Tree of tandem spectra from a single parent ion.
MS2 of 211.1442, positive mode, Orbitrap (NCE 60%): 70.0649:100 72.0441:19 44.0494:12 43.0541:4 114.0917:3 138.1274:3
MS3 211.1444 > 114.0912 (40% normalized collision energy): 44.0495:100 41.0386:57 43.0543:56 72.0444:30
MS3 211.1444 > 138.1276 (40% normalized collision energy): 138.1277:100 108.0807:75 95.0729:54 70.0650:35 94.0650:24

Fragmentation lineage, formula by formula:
C11H19N2O2+ -(C5H7NO)-> C6H12NO+
C11H19N2O2+ -(C2H3NO2)-> C9H16N+
Adduct	[M+H]+
Formula	C11H18N2O2
Class	Amino acids, peptides, and analogues
Np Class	Amino acids and Peptides; Small peptides; Dipeptides
Smiles	CC(C)CC1NC(=O)C2CCCN2C1=O
